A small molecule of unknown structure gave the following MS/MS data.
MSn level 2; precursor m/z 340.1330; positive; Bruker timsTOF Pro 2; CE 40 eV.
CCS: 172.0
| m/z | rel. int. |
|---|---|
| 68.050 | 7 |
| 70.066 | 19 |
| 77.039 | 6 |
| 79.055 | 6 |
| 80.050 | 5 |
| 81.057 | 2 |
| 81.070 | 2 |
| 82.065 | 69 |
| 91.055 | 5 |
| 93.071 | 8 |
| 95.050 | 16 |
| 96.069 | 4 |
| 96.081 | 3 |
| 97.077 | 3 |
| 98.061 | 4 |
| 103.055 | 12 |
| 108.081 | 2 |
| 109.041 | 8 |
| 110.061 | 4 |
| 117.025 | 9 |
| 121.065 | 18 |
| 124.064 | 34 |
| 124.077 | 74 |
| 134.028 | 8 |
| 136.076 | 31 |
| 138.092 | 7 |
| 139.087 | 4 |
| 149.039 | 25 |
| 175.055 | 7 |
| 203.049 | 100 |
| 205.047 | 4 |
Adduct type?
[M+H]+
Anyone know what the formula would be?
C15H21N3O4S
Structural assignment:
Cc1noc(C)c1C(C)NS(=O)(=O)N1CCCC1c1ccco1
